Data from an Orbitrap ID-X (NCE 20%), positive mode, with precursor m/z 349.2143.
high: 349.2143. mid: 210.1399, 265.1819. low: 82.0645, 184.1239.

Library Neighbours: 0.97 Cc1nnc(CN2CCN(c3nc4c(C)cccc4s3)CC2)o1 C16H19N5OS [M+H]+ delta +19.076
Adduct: [M+H]+
Formula: C17H25FN6O
Rdbe: 8
Smiles: Cc1nc(CN2CCN(c3nc(C(C)(C)C)nc(C)c3F)CC2)no1
